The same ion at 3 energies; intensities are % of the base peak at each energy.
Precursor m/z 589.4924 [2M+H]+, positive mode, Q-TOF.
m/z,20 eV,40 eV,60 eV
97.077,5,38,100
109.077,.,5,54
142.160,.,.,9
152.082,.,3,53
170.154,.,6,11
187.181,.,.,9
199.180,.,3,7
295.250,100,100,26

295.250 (C16H31N4O+) dominates at low energy and 97.077 (C5H9N2+) at high energy.
fragments	295.250 C16H31N4O+, 170.154 C10H20NO+, 152.082 C7H10N3O+, 109.077 C6H9N2+, 97.077 C5H9N2+
formula	C16H30N4O
name	1-[(3,5-dimethyl-1H-pyrazol-4-yl)methyl]-3-(2,2-dimethylpropyl)-3-(2-methylpropyl)urea
smiles	Cc1n[nH]c(C)c1CNC(=O)N(CC(C)C)CC(C)(C)C
